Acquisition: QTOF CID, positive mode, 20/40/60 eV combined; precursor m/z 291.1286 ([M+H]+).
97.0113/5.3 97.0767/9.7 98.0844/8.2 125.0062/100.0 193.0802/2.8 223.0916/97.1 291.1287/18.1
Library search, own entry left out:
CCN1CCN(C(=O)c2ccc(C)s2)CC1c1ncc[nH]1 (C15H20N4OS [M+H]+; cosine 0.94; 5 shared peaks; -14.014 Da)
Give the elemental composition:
C14H18N4OS
Give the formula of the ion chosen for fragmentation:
C14H19N4OS+
Assign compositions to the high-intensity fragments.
223.0916 C11H15N2OS+, 125.0062 C6H5OS+, 97.0767 C5H9N2+
Please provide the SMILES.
Cc1ccc(C(=O)N2CCN(C)C(c3ncc[nH]3)C2)s1
